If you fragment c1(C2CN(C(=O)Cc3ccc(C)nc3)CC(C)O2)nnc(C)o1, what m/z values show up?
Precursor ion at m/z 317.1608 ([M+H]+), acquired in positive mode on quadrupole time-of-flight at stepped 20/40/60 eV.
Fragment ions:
> 77.038 <8> <C6H5+>
> 100.076 <10> <C5H10NO+>
> 106.065 <37> <C7H8N+>
> 107.073 <22> <C7H9N+>
> 134.060 <68> <C8H8NO+>
> 184.109 <8> <C8H14N3O2+>
> 233.129 <8> <C13H17N2O2+>
> 317.161 <100> <C16H21N4O3+>
Collision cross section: 170.0
